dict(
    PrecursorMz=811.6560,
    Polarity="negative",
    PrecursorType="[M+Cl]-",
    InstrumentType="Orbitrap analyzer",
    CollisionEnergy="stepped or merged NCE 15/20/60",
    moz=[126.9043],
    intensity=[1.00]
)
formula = C15H11I4NO4
smiles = NC(Cc1cc(I)c(Oc2cc(I)c(O)c(I)c2)c(I)c1)C(=O)O
name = L-thyroxine
reported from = Homo sapiens
